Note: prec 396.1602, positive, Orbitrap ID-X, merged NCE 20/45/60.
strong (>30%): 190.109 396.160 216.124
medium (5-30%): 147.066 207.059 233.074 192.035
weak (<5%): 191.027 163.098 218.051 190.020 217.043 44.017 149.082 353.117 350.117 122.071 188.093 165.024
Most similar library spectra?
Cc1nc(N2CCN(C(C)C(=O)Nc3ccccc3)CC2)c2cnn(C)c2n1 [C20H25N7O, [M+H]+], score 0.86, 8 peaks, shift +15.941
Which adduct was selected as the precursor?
[M+H]+
Neutral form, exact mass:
395.1528
Which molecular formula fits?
C19H21N7OS
Exercise: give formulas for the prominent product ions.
233.074 C12H13N2OS+; 216.124 C11H14N5+; 207.059 C10H11N2OS+; 190.109 C9H12N5+; 147.066 C7H7N4+
Compute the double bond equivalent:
13
Annotated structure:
COc1cccc2sc(N3CCN(c4nc(C)nc5c4cnn5C)CC3)nc12
